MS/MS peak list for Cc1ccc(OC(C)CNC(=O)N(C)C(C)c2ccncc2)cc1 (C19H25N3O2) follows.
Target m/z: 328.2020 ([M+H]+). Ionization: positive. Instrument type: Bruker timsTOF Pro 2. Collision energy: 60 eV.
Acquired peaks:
# BIG PEAKS (30-100%)
80.050 [C5H6N+], 106.066 [C7H8N+], 135.093 [C8H11N2+]
# MID-SIZE PEAKS (5-30%)
79.042 [C5H5N+], 94.066 [C6H8N+], 107.061, 118.066 [C8H8N+], 121.077 [C7H9N2+]
# SMALL PEAKS (0-5%)
77.039 [C6H5+], 78.034 [C5H4N+], 79.054 [C6H7+], 93.058 [C6H7N+], 105.046, 108.081 [C7H10N+], 119.063 [C7H7N2+], 120.069 [C7H8N2+], 121.040, 148.063 [C8H8N2O+]
CCS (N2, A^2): 176.6
